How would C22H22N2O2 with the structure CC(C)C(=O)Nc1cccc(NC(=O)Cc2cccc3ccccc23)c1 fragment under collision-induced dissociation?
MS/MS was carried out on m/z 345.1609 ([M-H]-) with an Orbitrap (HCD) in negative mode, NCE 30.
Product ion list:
141.0705	79	C11H9-
167.0493	4	C12H7O-
177.1028	16	C10H13N2O-
203.0821	100	C11H11N2O2-
345.1609	8	C22H21N2O2-
